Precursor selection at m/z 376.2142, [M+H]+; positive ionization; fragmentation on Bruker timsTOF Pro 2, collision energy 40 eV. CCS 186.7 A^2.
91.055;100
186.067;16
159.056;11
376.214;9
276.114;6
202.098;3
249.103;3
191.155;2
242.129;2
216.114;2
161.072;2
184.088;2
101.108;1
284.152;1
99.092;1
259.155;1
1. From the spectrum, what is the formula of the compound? C22H25N5O
2. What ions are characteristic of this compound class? 91.055 = benzyl/tropylium
3. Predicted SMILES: Cc1ccc(-n2cnnc2)c(C(=O)N2CCN(Cc3ccccc3)C(C)C2)c1
